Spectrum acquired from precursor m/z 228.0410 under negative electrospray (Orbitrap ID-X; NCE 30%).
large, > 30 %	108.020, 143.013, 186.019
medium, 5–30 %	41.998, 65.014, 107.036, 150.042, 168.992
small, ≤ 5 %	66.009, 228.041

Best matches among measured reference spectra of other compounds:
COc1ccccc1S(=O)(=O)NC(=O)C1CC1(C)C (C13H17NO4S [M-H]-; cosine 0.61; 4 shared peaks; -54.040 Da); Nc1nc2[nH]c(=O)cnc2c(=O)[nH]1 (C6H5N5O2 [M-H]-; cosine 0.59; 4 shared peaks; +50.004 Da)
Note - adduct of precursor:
[M-H]-
Candidate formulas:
C8H11ClF3NO (+0.7 ppm), C9H9F2N3S (-1.1 ppm), C7H11F3NO2P (+1.4 ppm), C6H8ClN7O (+1.7 ppm), C11H7N3O3 (-2.0 ppm); 7 CHNOPSFCl formulas within 5 ppm
Elemental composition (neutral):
C6H8ClN7O
Fragment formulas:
168.992 C5H2ClN4O-; 143.013 C4H4ClN4-; 107.036 C4H3N4-; 66.009 C2N3-; 41.998 CNO-
Groups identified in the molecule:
guanidine, aryl chloride
Report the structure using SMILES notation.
NC(N)=NC(=O)c1nc(Cl)c(N)nc1N
What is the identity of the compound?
Amiloride
